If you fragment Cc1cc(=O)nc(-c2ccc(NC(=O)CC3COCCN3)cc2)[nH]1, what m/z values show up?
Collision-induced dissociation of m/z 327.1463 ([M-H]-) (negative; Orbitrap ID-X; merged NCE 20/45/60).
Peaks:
200.0830 [100] [C11H10N3O-]  327.1456 [91] [C17H19N4O3-]  117.0456 [28]  107.0248 [17] [C5H3N2O-]  81.0454 [6] [C4H5N2-]  199.0753 [5]  242.0941 [3] [C13H12N3O2-]  266.0939 [3] [C15H12N3O2-]
224.0834 [2] [C13H10N3O-]  92.0503 [2] [C6H6N-]
